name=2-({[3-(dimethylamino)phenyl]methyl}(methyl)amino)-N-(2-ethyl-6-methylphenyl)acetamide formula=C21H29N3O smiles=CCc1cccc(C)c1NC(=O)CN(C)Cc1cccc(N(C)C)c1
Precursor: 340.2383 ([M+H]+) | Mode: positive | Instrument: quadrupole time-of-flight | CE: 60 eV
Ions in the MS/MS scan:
65.0382  4
77.0385  36
79.0544  9
91.0546  100
93.0702  21
94.0654  22
103.0545  2
105.0701  11
106.0650  4
117.0573  4
118.0656  42
119.0732  40
132.0810  9
133.0891  23
134.0969  82
Ion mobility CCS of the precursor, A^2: 184.7
